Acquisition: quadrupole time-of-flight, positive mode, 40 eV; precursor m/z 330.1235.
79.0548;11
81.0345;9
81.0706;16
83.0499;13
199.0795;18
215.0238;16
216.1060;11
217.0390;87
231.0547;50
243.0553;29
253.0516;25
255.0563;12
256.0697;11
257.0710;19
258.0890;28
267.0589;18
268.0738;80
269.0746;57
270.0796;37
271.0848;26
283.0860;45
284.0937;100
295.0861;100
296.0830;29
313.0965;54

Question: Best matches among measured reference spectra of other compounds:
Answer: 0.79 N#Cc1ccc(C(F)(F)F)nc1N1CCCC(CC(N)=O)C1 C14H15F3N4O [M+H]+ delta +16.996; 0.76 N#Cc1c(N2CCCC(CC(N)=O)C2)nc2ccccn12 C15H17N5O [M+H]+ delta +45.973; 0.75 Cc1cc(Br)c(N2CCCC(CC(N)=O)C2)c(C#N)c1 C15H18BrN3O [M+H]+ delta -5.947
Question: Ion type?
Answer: [M+H]+
Question: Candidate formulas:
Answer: C12H25ClNO5P (+1.0 ppm), C15H15F4N3O (+3.3 ppm), C8H18F2N7O3P (-4.4 ppm); 56 CHNOPSFCl formulas within 10 ppm
Question: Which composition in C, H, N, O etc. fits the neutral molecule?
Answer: C15H15F4N3O
Question: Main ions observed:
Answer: 295.0861 C15H11F4N2+, 284.0937 C14H12F4N2+, 217.0390 C9H5F4N2+
Question: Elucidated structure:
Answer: N#Cc1cc(F)c(C(F)(F)F)cc1N1CCCC(CC(N)=O)C1
Question: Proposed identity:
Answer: 2-{1-[2-cyano-4-fluoro-5-(trifluoromethyl)phenyl]piperidin-3-yl}acetamide
